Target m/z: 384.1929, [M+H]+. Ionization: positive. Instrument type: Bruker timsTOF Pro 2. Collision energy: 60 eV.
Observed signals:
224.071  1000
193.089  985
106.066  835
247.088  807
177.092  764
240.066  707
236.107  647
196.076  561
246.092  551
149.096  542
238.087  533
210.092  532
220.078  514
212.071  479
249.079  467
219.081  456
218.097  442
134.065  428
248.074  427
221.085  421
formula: C21H25N3O4
smiles: COc1cc(CNc2cccc(C(=O)N(C)CC(N)=O)c2)c2c(c1)CC(C)O2
name: 2-[1-(3-{[(5-methoxy-2-methyl-2,3-dihydro-1-benzofuran-7-yl)methyl]amino}phenyl)-N-methylformamido]acetamide
